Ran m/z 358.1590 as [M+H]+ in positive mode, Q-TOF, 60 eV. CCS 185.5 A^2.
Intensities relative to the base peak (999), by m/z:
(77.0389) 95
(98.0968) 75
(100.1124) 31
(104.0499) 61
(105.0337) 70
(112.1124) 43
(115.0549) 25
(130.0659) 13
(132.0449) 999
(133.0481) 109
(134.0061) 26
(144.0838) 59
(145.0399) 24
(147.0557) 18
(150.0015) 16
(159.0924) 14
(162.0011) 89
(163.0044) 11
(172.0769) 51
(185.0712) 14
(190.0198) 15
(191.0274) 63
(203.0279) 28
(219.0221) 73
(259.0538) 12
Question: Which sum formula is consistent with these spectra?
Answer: C19H23N3O2S
Question: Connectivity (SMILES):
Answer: c1cccc2nc(SCC(=O)N3CCCC(C)C3)n(CC=C)c(=O)c12
Question: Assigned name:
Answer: 2-{[2-(3-methylpiperidin-1-yl)-2-oxoethyl]sulfanyl}-3-(prop-2-en-1-yl)-3,4-dihydroquinazolin-4-one
